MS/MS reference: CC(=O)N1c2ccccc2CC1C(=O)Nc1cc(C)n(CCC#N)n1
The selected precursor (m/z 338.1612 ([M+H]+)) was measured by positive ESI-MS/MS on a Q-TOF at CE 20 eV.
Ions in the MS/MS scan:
| Peak m/z | RelativeIntensity |
| :--- | :--- |
| 118.0659 | 58 |
| 151.0989 | 8 |
| 160.0763 | 100 |
| 188.0712 | 36 |
| 296.1508 | 7 |
| 320.1506 | 14 |
CCS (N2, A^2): 184.5
